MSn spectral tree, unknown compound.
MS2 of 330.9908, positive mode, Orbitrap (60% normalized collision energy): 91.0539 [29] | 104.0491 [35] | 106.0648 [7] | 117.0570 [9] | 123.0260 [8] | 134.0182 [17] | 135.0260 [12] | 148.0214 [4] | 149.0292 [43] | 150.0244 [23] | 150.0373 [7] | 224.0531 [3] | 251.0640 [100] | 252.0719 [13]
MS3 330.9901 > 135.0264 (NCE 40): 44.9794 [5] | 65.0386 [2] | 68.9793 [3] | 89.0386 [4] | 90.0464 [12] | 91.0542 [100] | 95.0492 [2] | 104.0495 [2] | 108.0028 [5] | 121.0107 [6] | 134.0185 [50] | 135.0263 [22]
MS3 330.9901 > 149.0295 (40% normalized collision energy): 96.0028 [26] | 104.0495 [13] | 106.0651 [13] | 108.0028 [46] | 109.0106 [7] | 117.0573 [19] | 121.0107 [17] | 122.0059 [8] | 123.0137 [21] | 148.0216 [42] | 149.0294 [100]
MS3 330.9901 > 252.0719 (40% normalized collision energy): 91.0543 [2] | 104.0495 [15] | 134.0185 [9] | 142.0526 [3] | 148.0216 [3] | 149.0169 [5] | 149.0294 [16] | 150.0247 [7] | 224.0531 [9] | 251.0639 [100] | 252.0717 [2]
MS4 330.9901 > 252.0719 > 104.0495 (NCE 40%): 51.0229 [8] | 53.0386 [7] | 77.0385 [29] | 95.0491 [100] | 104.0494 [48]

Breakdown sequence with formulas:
C15H12BrN2S+ -(Br)-> C15H12N2S+
- Which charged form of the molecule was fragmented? [M+H]+
- Assigned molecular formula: C15H11BrN2S
- Give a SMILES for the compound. Brc1ccc(Nc2nc(-c3ccccc3)cs2)cc1
